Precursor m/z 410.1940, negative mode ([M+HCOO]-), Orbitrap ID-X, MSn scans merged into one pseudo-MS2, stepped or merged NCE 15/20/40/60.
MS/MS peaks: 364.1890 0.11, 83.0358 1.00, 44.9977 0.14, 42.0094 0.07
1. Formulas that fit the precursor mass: C19H23N7O (-1.7 ppm), C16H29F2N3O2S (+2.6 ppm), C17H32ClNO5 (-3.0 ppm), C16H32FN3OS2 (-3.5 ppm), C16H24FN7O2 (-4.8 ppm); 20 CHNOPSFCl formulas within 5 ppm
2. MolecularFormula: C19H23N7O
3. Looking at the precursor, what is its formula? C20H24N7O3-
4. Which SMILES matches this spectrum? n1c(CNC(=O)C(Cc2ccccc2)n2nnnc2C)cccc1N(C)C
